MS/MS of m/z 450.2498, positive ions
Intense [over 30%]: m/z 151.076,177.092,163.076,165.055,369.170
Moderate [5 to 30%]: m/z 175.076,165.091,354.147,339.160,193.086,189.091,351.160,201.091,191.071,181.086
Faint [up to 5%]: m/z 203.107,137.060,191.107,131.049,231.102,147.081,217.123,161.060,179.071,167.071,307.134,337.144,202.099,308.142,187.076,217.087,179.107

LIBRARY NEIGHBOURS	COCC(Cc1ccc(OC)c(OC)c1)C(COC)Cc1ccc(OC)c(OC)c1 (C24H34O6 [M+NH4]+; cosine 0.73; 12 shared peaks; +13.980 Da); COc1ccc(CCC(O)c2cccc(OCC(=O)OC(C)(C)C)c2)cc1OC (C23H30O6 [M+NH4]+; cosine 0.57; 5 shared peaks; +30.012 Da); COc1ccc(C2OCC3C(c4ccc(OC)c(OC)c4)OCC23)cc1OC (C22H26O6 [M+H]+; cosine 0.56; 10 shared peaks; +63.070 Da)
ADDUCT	[M+NH4]+
CANDIDATE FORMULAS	C20H28F4N4O2 (+2.6 ppm), C24H32O7 (+2.7 ppm), C18H33FN6OS2 (+4.3 ppm); 63 CHNOPSFCl formulas within 5 ppm
FORMULA	C24H32O7
FRAGMENTS	369.170 C22H25O5+; 339.160 C21H23O4+; 177.092 C11H13O2+; 175.076 C11H11O2+; 165.091 C10H13O2+; 165.055 C9H9O3+; 163.076 C10H11O2+; 151.076 C9H11O2+
CLASS	Lignans, neolignans and related compounds > Dibenzylbutane lignans
SMILES	O(C)c1ccc(CC(COC)C(COC)Cc2cc(OC)c3c(c2)OCO3)cc1OC
NAME	Niranthin
MAIN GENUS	Phyllanthus
INSTRUMENT	Orbitrap ID-X
COLLISION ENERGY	30% (normalized)
